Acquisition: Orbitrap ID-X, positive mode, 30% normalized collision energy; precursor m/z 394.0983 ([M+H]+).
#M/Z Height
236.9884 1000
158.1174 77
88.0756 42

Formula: C18H20ClN3O3S
Fragments: 236.9884 C10H6ClN2OS+, 158.1174 C8H16NO2+, 88.0756 C4H10NO+
Smiles: c1ccc(NC(=O)N2CC(C)OC3(CCOC3)C2)c(-c2ccc(Cl)s2)n1
